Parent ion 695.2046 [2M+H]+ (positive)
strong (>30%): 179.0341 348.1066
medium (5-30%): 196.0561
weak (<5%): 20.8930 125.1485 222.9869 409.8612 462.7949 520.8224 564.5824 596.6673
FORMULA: C15H16F3NO5
FRAGMENTS: 179.0341 C9H7O4+
SMILES: c1cc(OCC(=O)O)ccc1C(=O)N1CCOC(C)(C(F)(F)F)C1
INSTRUMENT: Bruker timsTOF Pro 2
COLLISION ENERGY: 60 eV
CCS: 240.0
